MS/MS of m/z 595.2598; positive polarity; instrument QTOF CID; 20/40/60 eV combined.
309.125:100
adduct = [2M+Na]+
formula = C13H22N2O3S
